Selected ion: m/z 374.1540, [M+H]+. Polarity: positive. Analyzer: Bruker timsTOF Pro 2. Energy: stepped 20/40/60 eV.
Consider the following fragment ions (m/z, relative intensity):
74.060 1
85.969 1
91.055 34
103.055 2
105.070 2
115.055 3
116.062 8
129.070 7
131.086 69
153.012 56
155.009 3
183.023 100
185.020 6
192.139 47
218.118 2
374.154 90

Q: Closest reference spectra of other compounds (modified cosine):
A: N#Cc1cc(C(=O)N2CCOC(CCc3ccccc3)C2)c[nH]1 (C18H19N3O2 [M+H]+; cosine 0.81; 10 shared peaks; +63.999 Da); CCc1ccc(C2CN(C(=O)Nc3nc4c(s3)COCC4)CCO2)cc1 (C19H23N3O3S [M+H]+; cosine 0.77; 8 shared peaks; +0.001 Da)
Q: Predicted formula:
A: C19H23N3O3S
Q: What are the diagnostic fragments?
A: 91.055 = benzyl/tropylium
Q: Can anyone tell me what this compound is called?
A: 2-(2-phenylethyl)-N-{4H,6H,7H-pyrano[4,3-d][1,3]thiazol-2-yl}morpholine-4-carboxamide
Q: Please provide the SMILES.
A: O=C(Nc1nc2c(s1)COCC2)N1CCOC(CCc2ccccc2)C1
